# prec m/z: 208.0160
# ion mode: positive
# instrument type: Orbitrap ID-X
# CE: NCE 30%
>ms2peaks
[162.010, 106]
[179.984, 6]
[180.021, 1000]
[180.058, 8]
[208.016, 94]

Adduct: [M+H]+
Formula: C10H6ClNO2
Precursor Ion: C10H7ClNO2+
Smiles: O=C(O)c1nc2ccccc2cc1Cl
